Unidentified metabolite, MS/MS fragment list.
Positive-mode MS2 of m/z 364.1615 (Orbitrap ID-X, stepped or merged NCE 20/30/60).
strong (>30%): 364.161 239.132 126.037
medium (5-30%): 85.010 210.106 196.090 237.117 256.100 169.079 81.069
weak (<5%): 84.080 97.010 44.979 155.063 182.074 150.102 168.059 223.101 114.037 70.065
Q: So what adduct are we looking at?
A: [M+H]+
Q: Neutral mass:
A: 363.1551
Q: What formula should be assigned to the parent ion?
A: C17H26N5S2+
Q: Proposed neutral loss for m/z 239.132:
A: C6H7NS
Q: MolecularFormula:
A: C17H25N5S2
Q: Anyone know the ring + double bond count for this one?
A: 8
Q: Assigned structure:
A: CSc1nc(C)c(C)c(N2CCN(Cc3sc(C)nc3C)CC2)n1
